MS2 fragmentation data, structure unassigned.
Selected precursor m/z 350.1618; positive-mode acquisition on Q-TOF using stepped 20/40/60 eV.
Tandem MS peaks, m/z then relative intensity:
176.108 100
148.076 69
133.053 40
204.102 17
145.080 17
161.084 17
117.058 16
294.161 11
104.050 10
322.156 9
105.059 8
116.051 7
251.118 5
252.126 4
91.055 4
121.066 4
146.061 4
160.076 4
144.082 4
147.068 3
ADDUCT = [M+H]+
FORMULA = C19H19N5O2
NAME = 1-(5-methoxy-2,3-dihydro-1H-indol-1-yl)-2-(5-phenyl-2H-1,2,3,4-tetrazol-2-yl)propan-1-one
SMILES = COc1ccc2c(c1)CCN2C(=O)C(C)n1nnc(-c2ccccc2)n1
